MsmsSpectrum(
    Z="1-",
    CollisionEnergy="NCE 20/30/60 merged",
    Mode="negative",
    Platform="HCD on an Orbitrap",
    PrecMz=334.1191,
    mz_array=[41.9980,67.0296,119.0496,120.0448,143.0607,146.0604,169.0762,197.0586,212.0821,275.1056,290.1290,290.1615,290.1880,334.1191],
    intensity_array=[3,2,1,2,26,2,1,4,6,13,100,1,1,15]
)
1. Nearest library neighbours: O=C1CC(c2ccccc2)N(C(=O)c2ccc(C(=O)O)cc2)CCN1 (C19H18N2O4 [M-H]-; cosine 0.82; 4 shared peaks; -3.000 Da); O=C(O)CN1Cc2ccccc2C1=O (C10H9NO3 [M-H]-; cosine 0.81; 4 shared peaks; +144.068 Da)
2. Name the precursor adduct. [M-H]-
3. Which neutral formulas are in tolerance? C16H21ClF3NO (0.0 ppm), C19H17N3O3 (-1.8 ppm), C14H26ClN3S2 (+2.1 ppm), C13H22ClF4NO2 (-3.4 ppm), C13H22ClN3O5 (+4.7 ppm); 28 CHNOPSFCl formulas within 5 ppm
4. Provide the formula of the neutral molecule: C19H17N3O3
5. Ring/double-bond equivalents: 13
6. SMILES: CC(NC(=O)c1ccccc1C(=O)O)c1ccc(-n2ccnc2)cc1
